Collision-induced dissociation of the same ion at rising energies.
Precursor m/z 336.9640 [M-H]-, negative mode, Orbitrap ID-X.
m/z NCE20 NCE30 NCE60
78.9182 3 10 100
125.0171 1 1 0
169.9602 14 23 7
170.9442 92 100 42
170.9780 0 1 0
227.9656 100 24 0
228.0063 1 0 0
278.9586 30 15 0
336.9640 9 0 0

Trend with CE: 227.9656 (C8H7BrNO2-) dominant early, 78.9182 (Br-) dominant late.
fragments	227.9656 C8H7BrNO2-, 170.9442 C6H4BrO-, 78.9182 Br-
formula	C13H11BrN2O2S
smiles	O=C(COc1cccc(Br)c1)NN=Cc1cccs1
